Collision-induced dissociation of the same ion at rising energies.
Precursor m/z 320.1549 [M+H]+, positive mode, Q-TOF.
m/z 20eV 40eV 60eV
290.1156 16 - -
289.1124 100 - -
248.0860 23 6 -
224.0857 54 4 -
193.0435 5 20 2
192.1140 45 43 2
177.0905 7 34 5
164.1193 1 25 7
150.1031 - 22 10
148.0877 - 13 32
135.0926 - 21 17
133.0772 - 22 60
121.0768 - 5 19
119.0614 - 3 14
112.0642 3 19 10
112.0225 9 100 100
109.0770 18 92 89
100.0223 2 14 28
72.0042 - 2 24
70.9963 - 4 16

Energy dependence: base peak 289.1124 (C14H17N4OS+) at low CE -> 112.0225 (C5H6NS+) at high CE.
Fragments	289.1124 C14H17N4OS+; 224.0857 C10H14N3OS+; 193.0435 C9H9N2OS+; 192.1140 C10H14N3O+; 177.0905 C9H11N3O+; 164.1193 C9H14N3+; 150.1031 C8H12N3+; 148.0877 C8H10N3+
Formula	C15H21N5OS
Smiles	N1(C)C(=O)CC(NCc2nc(C)cs2)C1c1cnn(C)c1C
